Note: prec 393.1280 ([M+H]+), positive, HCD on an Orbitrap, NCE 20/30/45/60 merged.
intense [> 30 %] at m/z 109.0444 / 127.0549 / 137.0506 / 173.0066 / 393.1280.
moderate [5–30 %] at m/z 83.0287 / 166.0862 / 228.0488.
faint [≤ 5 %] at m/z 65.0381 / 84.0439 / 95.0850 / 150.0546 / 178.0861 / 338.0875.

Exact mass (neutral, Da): 392.1206. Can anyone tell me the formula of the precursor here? C19H22FN2O4S+. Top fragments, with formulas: 228.0488 C10H11FNO2S+, 173.0066 C7H6FO2S+, 166.0862 C9H12NO2+, 150.0546 C8H8NO2+, 109.0444 C7H6F+. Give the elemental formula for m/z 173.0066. C7H6FO2S+. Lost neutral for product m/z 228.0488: C9H11NO2. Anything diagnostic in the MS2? 109.0444 = fluorobenzyl. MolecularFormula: C19H21FN2O4S. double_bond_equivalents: 10. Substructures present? sulfonamide, benzene ring, pyridine, aryl fluoride. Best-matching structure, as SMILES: C1C(Oc2cc(C)n(C3CC3)c(=O)c2)CN1S(=O)(=O)c1ccc(F)c(C)c1.
